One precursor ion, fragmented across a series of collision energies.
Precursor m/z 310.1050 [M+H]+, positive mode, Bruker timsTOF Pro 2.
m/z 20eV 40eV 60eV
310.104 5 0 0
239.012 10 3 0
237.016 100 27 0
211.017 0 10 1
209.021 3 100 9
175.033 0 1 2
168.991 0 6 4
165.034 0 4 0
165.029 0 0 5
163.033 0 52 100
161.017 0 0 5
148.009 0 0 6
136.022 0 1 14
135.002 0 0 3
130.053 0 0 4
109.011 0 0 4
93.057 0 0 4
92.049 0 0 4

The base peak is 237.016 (C10H9N2OS2+) when the collision energy is low and 163.033 (C8H7N2S+) when it is high.
- Based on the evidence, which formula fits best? C14H19N3OS2
- Translate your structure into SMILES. Cc1sc2ncnc(SCC(=O)NC(C)(C)C)c2c1C
